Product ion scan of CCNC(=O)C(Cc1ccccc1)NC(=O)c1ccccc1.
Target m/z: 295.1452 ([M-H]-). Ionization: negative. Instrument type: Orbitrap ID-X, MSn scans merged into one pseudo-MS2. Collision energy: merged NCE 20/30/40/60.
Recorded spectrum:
41.998 100
103.055 9
120.045 86
131.050 9
174.092 64
295.145 15
